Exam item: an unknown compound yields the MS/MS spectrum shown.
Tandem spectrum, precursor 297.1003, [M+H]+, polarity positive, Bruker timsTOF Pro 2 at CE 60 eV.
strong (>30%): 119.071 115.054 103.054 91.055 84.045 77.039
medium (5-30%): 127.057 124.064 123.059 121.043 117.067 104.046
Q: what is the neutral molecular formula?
C14H17ClN2O3
Functional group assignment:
amide, lactam, methoxy, benzene ring, aryl chloride
Identify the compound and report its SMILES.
COC(CNC(=O)C1CCC(=O)N1)c1cccc(Cl)c1
